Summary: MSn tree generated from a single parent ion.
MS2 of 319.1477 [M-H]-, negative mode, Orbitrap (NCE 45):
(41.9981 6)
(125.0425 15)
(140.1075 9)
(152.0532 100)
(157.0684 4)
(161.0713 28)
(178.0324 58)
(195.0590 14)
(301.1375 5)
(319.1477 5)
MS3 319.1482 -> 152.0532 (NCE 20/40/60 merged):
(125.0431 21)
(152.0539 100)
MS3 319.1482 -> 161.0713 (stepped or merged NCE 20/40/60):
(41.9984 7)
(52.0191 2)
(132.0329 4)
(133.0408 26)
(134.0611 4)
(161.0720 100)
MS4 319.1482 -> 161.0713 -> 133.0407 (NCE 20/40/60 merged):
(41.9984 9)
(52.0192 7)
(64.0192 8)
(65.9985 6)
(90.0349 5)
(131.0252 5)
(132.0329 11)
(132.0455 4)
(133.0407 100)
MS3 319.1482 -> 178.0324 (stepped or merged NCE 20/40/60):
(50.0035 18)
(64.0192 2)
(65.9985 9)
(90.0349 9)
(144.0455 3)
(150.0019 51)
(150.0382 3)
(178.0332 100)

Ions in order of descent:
C17H23N2O2S- -(C9H13NO2)-> C8H10NS-
C17H23N2O2S- -(C8H15NO)-> C9H8NOS-
FORMULA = C17H24N2O2S
NAME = 2-[(3-cyclopentylpropanoyl)amino]-4,5,6,7-tetrahydro-1-benzothiophene-3-carboxamide
SMILES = NC(=O)c1c(NC(=O)CCC2CCCC2)sc2c1CCCC2
